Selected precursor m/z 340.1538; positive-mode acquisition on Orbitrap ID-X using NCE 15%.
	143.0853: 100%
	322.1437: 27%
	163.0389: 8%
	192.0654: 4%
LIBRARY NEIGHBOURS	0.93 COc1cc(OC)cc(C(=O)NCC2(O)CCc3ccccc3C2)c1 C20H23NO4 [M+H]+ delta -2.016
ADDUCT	[M+H]+
FORMULA	C20H21NO4
FRAGMENTS	322.1437 C20H20NO3+; 163.0389 C9H7O3+; 143.0853 C11H11+
SMILES	COC(=O)c1ccc(C(=O)NCC2(O)CCc3ccccc3C2)cc1
